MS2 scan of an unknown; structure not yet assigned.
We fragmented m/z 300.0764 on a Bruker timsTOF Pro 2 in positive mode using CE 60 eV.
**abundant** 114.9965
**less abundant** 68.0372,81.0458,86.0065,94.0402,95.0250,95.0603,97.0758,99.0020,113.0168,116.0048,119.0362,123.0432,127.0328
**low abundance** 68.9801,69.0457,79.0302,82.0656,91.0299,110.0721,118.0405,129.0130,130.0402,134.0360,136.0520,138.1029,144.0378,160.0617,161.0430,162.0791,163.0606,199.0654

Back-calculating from [M+H]+, 300.0764 - 1.0073 yields a neutral mass of 299.0691 Da.
47 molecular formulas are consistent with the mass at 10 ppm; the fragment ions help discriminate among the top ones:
C10H13N5O4S +1.0 ppm, 99%
C8H18N3O5PS -4.5 ppm, 98%
C8H10FN9OS -7.3 ppm, 100%
C9H16F2N3O2PS +7.5 ppm, 99%
Coverage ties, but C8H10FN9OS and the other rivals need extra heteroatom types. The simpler C10H13N5O4S is right (+1.0 ppm; RDBE 7).
Key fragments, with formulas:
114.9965 C3H3N2OS+, loss of C7H11N3O3
113.0168 C4H5N2S+, loss of C6H9N3O4
99.0020 C3H3N2S+, loss of C7H11N3O4
95.0603 C5H7N2+, loss of C5H7N3O4S
95.0250 C4H3N2O+, loss of C6H11N3O3S
94.0402 C4H4N3+, loss of C6H10N2O4S
81.0458 C4H5N2+, loss of C6H9N3O4S
Structural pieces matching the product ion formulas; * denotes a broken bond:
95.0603 *c1ccnn1CC
94.0402 *Nc1cnn(C)c1*
The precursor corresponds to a C10H13N5O4S species with structure CCn1nccc1S(=O)(=O)Nc1cnn(C)c1C(=O)O.
